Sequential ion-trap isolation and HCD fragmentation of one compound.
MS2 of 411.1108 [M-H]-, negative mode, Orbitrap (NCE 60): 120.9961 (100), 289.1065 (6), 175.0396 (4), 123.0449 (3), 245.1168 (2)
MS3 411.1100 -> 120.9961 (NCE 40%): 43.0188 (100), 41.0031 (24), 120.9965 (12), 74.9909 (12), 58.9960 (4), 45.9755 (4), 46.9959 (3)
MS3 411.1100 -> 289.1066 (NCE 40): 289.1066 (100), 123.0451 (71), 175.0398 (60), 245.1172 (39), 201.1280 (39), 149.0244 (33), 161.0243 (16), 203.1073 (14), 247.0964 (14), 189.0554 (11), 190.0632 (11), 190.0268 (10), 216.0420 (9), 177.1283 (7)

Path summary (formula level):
C19H23O8S- -(C16H18O5)-> C3H5O3S-
C19H23O8S- -(C3H6O3S)-> C16H17O5-
{"formula": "C19H24O8S", "class": "Macrolides and analogues", "np_class": "Polyketides > Macrolides > Zearalenones", "smiles": "C1C(=O)OC(C)CCCC(SCC(O)C(=O)O)CC(=O)c2c(O)cc(O)cc21", "name": "Sumalarin C"}
